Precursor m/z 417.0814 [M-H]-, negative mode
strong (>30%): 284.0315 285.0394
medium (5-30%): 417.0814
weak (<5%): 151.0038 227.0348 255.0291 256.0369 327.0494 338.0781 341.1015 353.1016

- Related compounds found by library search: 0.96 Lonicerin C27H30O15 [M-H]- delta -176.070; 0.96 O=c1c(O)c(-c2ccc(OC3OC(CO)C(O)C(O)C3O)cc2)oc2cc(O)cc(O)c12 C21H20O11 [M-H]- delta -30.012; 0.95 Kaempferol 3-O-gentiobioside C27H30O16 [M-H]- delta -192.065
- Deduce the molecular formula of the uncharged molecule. C20H18O10
- Pathway, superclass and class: Shikimates and Phenylpropanoids > Flavonoids > Flavonols
- Proposed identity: Juglanin
- Enter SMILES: O=c1c(OC2OC(CO)C(O)C2O)c(-c2ccc(O)cc2)oc2cc(O)cc(O)c12
- Which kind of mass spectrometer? Orbitrap ID-X
- CE: NCE 30
